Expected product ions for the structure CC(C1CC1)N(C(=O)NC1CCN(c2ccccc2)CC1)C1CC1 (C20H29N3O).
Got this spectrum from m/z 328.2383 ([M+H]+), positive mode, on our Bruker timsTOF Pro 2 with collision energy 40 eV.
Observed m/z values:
[69.0702,24], [104.0499,4]
[106.0658,14], [118.0653,3]
[126.1279,5], [132.0815,14]
[145.0881,3], [158.0973,11]
[160.1126,100], [177.1387,4]
[203.1183,25], [228.1743,3]
